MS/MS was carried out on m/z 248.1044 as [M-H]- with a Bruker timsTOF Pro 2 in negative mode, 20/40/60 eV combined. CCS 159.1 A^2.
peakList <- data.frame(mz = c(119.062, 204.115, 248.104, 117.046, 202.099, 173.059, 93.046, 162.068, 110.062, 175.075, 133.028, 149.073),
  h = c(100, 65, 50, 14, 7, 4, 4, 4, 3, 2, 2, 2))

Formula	C12H15N3O3
Smiles	CCC(NC(=O)c1cncnc1C1CC1)C(=O)O
